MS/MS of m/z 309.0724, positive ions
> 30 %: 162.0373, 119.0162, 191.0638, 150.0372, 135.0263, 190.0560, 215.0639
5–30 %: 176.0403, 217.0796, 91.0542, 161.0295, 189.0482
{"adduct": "[M+H]+", "formula": "C14H16N2O2S2", "fragments": "191.0638 C10H11N2S+, 190.0560 C10H10N2S+, 162.0373 C9H8NS+, 150.0372 C8H8NS+, 119.0162 C4H7O2S+", "smiles": "CN(c1nc(-c2ccccc2)cs1)C1CCS(=O)(=O)C1", "instrument": "Orbitrap ID-X", "collision_energy": "NCE 60"}
